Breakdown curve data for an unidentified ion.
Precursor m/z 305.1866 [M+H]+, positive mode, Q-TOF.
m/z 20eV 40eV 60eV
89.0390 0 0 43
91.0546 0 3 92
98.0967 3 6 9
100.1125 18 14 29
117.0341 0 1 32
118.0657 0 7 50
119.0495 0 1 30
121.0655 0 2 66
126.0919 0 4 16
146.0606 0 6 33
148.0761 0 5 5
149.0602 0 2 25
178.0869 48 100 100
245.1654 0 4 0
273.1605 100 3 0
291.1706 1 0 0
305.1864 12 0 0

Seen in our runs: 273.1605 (C16H21N2O2+) tops the low-energy scan, 178.0869 (C10H12NO2+) tops the high-energy scan.
Which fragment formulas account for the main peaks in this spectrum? 273.1605 C16H21N2O2+, 178.0869 C10H12NO2+, 149.0602 C9H9O2+, 146.0606 C9H8NO+, 126.0919 C7H12NO+, 121.0655 C8H9O+, 119.0495 C8H7O+, 118.0657 C8H8N+. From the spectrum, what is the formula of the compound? C17H24N2O3. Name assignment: methyl 4-methyl-3-{[2-(3-methylpiperidin-1-yl)-2-oxoethyl]amino}benzoate. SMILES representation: CC1CCCN(C(=O)CNc2cc(C(=O)OC)ccc2C)C1.
